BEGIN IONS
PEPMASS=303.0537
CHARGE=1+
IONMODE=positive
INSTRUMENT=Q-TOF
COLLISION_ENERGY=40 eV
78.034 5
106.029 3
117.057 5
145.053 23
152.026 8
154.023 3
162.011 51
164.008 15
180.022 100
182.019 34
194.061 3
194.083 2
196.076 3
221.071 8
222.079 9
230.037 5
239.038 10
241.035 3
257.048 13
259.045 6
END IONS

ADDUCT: [M+H]+
NEUTRAL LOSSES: CH2O2 (formic acid (or H2O + CO)) to 257.048
FORMULA: C15H11ClN2O3
SMILES: O=C(O)c1ccc(C(=O)N2CCc3ccc(Cl)cc32)cn1
